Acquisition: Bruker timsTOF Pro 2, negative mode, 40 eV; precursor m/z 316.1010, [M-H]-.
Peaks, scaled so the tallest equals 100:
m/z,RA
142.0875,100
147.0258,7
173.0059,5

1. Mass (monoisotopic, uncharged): 317.1086
2. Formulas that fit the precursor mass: C17H19NO3S (-0.9 ppm), C11H18F3NO6 (-1.1 ppm), C9H18ClF2N5O3 (+5.2 ppm), C11H24ClNO5S (+6.0 ppm); 48 CHNOPSFCl formulas within 10 ppm
3. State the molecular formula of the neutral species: C17H19NO3S
4. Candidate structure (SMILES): CC1CCC(C(=O)O)CN1C(=O)Cc1csc2ccccc12
